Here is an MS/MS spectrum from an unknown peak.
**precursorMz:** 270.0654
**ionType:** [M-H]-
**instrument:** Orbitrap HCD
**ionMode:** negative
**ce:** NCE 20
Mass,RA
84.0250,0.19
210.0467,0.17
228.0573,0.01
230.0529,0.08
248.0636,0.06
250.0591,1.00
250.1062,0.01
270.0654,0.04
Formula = C12H9F4N3
Name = 6-fluoro-N-[(1R,2R)-2-(trifluoromethyl)cyclopropyl]quinazolin-4-amine
Smiles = Fc1ccc2ncnc(NC3CC3C(F)(F)F)c2c1
